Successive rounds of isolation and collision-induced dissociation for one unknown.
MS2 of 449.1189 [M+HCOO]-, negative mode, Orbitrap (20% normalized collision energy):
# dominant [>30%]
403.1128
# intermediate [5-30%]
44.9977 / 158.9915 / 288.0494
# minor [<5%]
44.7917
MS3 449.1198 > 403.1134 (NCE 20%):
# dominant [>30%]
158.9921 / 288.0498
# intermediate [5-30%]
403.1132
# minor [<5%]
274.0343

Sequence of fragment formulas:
C21H22FN2O6S- -(CH2O2)-> C20H20FN2O4S-
- Best-fit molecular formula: C20H21FN2O4S
- Structure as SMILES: COCCCNC(=O)Cn1cc(S(=O)(=O)c2ccc(F)cc2)c2ccccc21
